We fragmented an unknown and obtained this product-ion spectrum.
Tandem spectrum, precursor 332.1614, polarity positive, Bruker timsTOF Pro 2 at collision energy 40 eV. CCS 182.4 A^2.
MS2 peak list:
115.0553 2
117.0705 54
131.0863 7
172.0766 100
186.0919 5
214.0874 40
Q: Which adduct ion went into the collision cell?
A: [M+H]+
Q: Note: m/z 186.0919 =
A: C12H12NO+
Q: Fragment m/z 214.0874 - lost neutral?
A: C4H10N2O2
Q: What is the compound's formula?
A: C17H21N3O4
Q: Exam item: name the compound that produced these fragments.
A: 3-methoxy-2-{3-[5-(4-methylphenyl)-1,3-oxazol-2-yl]propanamido}propanamide
Q: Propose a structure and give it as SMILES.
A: COCC(NC(=O)CCc1ncc(-c2ccc(C)cc2)o1)C(N)=O
